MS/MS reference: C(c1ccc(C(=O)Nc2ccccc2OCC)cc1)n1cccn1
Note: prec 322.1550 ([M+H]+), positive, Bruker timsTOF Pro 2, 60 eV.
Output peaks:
mz,intensity,formula
77.039,850,C6H5+
79.030,267,C4H3N2+
89.039,999,C7H5+
90.047,617,C7H6+
91.054,85,C7H7+
103.055,257,C8H7+
104.050,207,C7H6N+
105.034,999,C7H5O+
129.058,135,
130.066,565,
156.069,621,C10H8N2+
157.077,706,C10H9N2+
CCS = 180.9
